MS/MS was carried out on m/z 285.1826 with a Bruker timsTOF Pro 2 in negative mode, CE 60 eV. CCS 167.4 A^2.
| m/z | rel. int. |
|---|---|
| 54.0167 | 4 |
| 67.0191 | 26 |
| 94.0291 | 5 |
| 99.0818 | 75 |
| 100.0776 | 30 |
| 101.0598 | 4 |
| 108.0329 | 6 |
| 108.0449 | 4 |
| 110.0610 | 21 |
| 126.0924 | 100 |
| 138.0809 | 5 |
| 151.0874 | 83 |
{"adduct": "[M-H]-", "neutral_mass": "286.1893", "formula": "C14H26N2O4", "fragments": "151.0874 C8H11N2O-, 126.0924 C7H12NO-, 100.0776 C5H10NO-, 99.0818 C6H11O-, 67.0191 C4H3O-", "smiles": "CC(O)C(CO)NC(=O)C1CCCN1C(=O)C(C)(C)C"}
